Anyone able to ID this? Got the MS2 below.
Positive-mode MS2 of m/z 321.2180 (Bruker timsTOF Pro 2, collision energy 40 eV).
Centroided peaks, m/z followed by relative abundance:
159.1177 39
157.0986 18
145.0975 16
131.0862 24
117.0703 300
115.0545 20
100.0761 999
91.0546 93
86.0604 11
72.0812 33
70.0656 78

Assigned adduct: [M+H]+. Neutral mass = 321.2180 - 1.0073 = 320.2107 Da.
Mass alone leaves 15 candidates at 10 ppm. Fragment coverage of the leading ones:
C11H28N8OS +0.1 ppm, 70%
C18H28N2O3 +2.3 ppm, 99%
C11H25FN8O2 +7.1 ppm, 72%
Selected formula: C18H28N2O3 (error +2.3 ppm, RDBE 6).
What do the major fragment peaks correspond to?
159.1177 C12H15+, loss of C6H14N2O3
117.0703 C9H9+, loss of C9H20N2O3
100.0761 C5H10NO+, loss of C13H19NO2; methylene-morpholinium
91.0546 C7H7+, loss of C11H22N2O3; benzyl/tropylium
72.0812 C4H10N+, loss of C14H19NO3
70.0656 C4H8N+, loss of C14H21NO3
Rough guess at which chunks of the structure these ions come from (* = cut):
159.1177 *CC(C)(Cc1ccccc1)C(*)C
117.0703 *C(*)(C)Cc1ccccc1
100.0761 *C1CN(C)CCO1
91.0546 *Cc1ccccc1
On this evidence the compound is N-(2-benzyl-3-hydroxy-2-methylbutyl)-4-methylmorpholine-2-carboxamide (C18H28N2O3), SMILES CC(O)C(C)(CNC(=O)C1CN(C)CCO1)Cc1ccccc1.
